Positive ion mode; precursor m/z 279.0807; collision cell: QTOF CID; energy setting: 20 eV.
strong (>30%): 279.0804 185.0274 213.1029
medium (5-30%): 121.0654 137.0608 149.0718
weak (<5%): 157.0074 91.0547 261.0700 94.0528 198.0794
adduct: [M+H]+
fragments: 261.0700 C13H13N2O2S+; 185.0274 C8H9O3S+; 157.0074 C5H5N2O2S+; 121.0654 C8H9O+; 91.0547 C7H7+
formula: C13H14N2O3S
groups: methoxy; sulfonamide; benzene ring; pyridine
smiles: COc1ccc(S(=O)(=O)Nc2ccccn2)cc1C
